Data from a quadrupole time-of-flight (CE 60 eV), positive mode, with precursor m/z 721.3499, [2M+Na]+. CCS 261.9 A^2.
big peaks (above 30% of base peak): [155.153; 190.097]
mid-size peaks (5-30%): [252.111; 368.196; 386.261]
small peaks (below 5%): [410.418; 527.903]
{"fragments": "252.111 C13H15N3NaO+, 190.097 C10H12N3O+", "formula": "C21H23N3O2", "rdbe": "12", "groups": "lactam, urea, benzene ring", "smiles": "O=C1Cc2cc(CNC(=O)NC3CCCCc4ccccc43)ccc2N1"}
